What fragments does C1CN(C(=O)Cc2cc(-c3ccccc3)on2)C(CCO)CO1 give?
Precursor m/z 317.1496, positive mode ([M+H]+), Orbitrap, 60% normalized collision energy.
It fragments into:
114.0552 100 C5H8NO2+
86.0601 68 C4H8NO+
105.0336 66
130.0654 33 C9H8N+
103.0543 32
43.0179 27 C2H3O+
58.0651 24 C3H8N+
71.0493 14 C4H7O+
161.0838 13
95.0493 13 C6H7O+
114.0917 9 C6H12NO+
44.0495 9 C2H6N+
